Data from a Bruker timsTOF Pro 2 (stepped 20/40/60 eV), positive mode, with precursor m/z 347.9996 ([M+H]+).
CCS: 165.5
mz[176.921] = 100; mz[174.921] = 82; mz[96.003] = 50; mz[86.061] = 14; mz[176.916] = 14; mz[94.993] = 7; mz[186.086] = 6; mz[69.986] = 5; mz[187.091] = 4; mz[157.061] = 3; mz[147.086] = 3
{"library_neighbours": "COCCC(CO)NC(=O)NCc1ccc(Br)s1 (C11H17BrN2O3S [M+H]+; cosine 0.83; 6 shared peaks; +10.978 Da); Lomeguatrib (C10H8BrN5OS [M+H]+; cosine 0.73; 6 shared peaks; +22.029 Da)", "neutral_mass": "346.9939", "formula": "C11H14BrN3O3S", "precursor_ion": "C11H15BrN3O3S+", "fragments": "174.921 C5H4BrS+; 157.061 C6H9N2O3+; 96.003 C5H4S+; 86.061 C4H8NO+", "smiles": "NC(=O)C1CN(C(=O)NCc2ccc(Br)s2)CCO1", "name": "N4-[(5-bromothiophen-2-yl)methyl]morpholine-2,4-dicarboxamide"}
